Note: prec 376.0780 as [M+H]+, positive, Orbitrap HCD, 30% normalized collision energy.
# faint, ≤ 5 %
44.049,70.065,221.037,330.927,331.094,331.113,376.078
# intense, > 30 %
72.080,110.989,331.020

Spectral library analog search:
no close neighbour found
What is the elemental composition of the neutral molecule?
C17H17N3O3S2
Proposed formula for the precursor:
C17H18N3O3S2+
So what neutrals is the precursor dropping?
C2H7N (dimethylamine or ethylamine) to 331.020
Proposed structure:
CN(C)CCN(C(=O)c1cccs1)c1nc2cc3c(cc2s1)OCO3
